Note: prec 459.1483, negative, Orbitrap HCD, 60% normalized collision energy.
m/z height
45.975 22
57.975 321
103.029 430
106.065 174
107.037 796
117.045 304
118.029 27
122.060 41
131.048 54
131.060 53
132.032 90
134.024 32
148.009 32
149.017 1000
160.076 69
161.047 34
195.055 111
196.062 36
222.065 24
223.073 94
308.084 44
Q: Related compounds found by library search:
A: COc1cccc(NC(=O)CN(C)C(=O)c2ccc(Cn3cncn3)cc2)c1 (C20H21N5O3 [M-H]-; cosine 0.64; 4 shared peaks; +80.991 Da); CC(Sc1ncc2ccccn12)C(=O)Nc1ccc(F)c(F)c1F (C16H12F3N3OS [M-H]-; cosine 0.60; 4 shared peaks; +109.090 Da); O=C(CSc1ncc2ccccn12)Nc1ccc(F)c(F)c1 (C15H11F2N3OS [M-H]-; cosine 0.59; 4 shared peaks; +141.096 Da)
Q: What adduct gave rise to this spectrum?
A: [M-H]-
Q: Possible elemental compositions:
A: C25H24N4O3S (-2.9 ppm), C17H30F6O3S2 (+3.3 ppm), C16H27ClF2N4O7 (+4.2 ppm), C18H24N10OS2 (-4.4 ppm); 143 CHNOPSFCl formulas within 5 ppm
Q: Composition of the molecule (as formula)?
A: C25H24N4O3S
Q: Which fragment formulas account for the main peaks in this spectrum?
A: 149.017 C7H5N2S-, 134.024 C7H4NO2-, 131.060 C8H7N2-, 117.045 C7H5N2-, 106.065 C7H8N-, 103.029 C6H3N2-, 57.975 CNS-
Q: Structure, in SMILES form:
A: COc1ccc(N2C(=O)C(CC(=O)Nc3cccc(C)c3)N(Cc3ccncc3)C2=S)cc1
